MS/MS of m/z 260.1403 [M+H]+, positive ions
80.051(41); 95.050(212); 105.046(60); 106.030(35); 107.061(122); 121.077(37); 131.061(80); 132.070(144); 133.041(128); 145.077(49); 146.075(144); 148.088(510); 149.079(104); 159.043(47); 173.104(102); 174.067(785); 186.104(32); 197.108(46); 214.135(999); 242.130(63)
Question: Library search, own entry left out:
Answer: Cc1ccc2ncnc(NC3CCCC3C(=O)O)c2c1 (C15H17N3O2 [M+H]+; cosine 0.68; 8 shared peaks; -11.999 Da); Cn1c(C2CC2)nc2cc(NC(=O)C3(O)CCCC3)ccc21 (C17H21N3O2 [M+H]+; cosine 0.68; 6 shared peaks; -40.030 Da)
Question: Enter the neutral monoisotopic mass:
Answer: 259.1321
Question: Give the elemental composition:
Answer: C14H17N3O2
Question: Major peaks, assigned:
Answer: 242.130 C14H16N3O+, 214.135 C13H16N3+, 174.067 C9H8N3O+, 148.088 C8H10N3+, 132.070 C8H8N2+, 131.061 C8H7N2+, 95.050 C6H7O+, 80.051 C5H6N+
Question: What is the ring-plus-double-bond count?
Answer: 8
Question: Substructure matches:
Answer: amide; alcohol; benzene ring; pyrazole
Question: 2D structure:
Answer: Cc1n[nH]c2cc(NC(=O)C3(O)CCCC3)ccc12
Question: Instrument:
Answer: Bruker timsTOF Pro 2
Question: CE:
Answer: 40 eV
Question: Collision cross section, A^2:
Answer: 167.9
